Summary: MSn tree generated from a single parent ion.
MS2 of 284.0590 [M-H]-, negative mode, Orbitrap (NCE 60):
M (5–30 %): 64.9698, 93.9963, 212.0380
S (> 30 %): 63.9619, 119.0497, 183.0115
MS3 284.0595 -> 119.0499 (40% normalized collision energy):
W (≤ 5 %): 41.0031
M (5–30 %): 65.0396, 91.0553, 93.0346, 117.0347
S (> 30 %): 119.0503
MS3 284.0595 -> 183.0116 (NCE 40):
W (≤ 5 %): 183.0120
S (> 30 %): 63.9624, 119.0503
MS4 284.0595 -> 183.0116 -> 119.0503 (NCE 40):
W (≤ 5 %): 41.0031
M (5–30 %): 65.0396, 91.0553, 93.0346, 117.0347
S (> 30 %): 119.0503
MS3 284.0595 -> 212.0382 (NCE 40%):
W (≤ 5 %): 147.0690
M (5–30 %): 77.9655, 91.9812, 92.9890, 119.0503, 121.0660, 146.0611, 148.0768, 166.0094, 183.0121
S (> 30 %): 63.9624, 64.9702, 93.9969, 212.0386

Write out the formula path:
C12H14NO5S- -(C4H7NO4S)-> C8H7O-
C12H14NO5S- -(C4H7NO2)-> C8H7O3S- -(O2S)-> C8H7O-
C12H14NO5S- -(C3H4O2)-> C9H10NO3S-
Formula	C12H15NO5S
Smiles	CC(C(=O)O)N(C)S(=O)(=O)c1ccc2c(c1)CCO2
